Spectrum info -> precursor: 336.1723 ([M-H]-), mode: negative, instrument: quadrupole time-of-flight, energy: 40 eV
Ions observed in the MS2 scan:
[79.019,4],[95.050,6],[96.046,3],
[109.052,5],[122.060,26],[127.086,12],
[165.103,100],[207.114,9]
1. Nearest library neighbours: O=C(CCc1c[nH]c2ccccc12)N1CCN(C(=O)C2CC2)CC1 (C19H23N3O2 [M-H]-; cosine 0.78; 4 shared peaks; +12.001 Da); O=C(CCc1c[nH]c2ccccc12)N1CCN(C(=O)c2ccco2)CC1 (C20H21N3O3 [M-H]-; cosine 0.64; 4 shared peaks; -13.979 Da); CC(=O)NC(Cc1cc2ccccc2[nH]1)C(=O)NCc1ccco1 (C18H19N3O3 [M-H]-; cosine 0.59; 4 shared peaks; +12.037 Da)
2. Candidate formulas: C15H26F3N3S (-1.1 ppm), C20H23N3O2 (+1.6 ppm), C16H29ClFNO3 (-7.2 ppm), C16H19N9 (+9.6 ppm); 29 CHNOPSFCl formulas within 10 ppm
3. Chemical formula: C20H23N3O2
4. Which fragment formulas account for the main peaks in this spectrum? 165.103 C9H13N2O-; 127.086 C6H11N2O-; 122.060 C7H8NO-
5. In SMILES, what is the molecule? O=C(CCc1c[nH]c2ccccc12)N1CCN(Cc2ccco2)CC1
6. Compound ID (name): 1-{4-[(furan-2-yl)methyl]piperazin-1-yl}-3-(1H-indol-3-yl)propan-1-one
